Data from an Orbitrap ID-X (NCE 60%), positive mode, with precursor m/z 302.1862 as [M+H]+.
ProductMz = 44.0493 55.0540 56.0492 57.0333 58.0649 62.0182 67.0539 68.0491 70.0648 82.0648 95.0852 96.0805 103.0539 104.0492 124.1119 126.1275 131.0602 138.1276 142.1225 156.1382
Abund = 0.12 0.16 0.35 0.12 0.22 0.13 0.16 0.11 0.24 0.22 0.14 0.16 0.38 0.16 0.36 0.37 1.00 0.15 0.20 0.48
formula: C17H23N3O2
smiles: CCC1(CO)CCN(C(=O)Cn2cc3ccccc3n2)CC1
